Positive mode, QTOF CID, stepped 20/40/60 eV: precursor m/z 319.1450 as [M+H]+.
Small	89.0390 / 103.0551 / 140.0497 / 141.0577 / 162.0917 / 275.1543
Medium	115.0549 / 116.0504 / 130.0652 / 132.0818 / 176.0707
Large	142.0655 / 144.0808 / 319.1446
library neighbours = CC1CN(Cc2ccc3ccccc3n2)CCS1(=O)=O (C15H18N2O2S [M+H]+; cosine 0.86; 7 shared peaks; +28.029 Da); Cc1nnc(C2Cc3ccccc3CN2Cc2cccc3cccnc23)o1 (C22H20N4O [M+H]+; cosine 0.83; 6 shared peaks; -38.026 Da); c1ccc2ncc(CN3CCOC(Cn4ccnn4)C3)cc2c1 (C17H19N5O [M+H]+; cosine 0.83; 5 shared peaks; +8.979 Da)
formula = C20H18N2O2
precursor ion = C20H19N2O2+
fragments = 144.0808 C10H10N+; 142.0655 C10H8N+; 115.0549 C9H7+
groups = carboxylic acid, tertiary amine, benzene ring, pyridine
smiles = O=C(O)C1Cc2ccccc2CN1Cc1cncc2ccccc12
name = 2-[(isoquinolin-4-yl)methyl]-1,2,3,4-tetrahydroisoquinoline-3-carboxylic acid
